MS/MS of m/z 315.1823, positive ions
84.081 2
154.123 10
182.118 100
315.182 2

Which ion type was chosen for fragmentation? [M+H]+. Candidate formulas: C12H25F3N4S (-0.6 ppm), C17H22N4O2 (+2.4 ppm), C13H27FO7 (+3.0 ppm); 14 CHNOPSFCl formulas within 5 ppm. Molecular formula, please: C17H22N4O2. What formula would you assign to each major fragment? 182.118 C10H16NO2+; 154.123 C9H16NO+. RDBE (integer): 9. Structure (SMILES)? CCCC(=O)N1CCCCC1C(=O)Nc1nc2ccccc2[nH]1. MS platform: Orbitrap ID-X. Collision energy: 15% (normalized).
